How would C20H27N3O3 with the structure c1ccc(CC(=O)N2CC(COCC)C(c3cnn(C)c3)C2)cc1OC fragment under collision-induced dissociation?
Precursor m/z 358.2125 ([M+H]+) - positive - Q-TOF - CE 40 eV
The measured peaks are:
{[77.040 3](C6H5+)  [82.066 4](C5H8N+)  [91.055 11](C7H7+)  [94.066 6](C6H8N+)  [95.061 25](C5H7N2+)  [106.066 5](C7H8N+)  [109.077 7](C6H9N2+)  [121.066 100](C8H9O+)  [121.077 15](C7H9N2+)  [123.080 6](C8H11O+)  [133.077 5](C8H9N2+)  [135.093 62](C8H11N2+)  [147.093 22](C9H11N2+)  [164.119 35](C9H14N3+)  [181.135 83](C10H17N2O+)  [210.161 38](C11H20N3O+)}
